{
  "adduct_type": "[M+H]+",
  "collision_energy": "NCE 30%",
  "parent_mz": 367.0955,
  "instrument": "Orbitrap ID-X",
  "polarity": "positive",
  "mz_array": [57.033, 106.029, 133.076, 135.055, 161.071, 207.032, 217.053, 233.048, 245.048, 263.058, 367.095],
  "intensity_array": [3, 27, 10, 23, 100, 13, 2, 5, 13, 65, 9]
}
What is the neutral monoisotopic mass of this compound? 366.0884
Precursor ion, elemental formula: C19H16ClN4O2+
Give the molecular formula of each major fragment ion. 161.071 C9H9N2O+, 135.055 C7H7N2O+, 106.029 C6H4NO+
Fragment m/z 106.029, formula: C6H4NO+
Identify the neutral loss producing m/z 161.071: C10H7ClN2O
Formula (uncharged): C19H15ClN4O2
DBE: 14
Which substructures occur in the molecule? amide; benzene ring; pyridine; aryl chloride
Compound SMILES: O=C(c1cccnc1)N1CC(n2nc(-c3ccc(Cl)cc3)ccc2=O)C1
